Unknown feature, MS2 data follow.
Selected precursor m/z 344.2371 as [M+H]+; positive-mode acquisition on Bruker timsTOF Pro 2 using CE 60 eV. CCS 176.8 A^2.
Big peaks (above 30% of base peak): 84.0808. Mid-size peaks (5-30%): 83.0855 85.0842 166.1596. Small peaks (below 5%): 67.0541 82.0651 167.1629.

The [M+H]+ assignment implies a neutral mass of 344.2371 - 1.0073 = 343.2298 Da.
The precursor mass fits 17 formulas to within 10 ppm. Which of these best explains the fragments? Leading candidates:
C25H29N -0.5 ppm, 94%
C15H27F2N7 +0.7 ppm, 94%
C17H33N3O2S +1.4 ppm, 94%
C13H29N9S +9.2 ppm, 94%
NOTE: C17H33N3O2S and C25H29N tie on coverage -> reporting C17H33N3O2S (+1.4 ppm, RDBE 3)
Fragment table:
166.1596 C11H20N+, loss of C6H14N2O2S
84.0808 C5H10N+, loss of C12H24N2O2S; tetrahydropyridinium (piperidine type)
83.0855 C6H11+, loss of C11H23N3O2S
82.0651 C5H8N+, loss of C12H26N2O2S
What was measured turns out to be CS(=O)(=O)N1CCC(NC2CCCN(C3CCCCC3)C2)CC1, i.e. C17H33N3O2S.
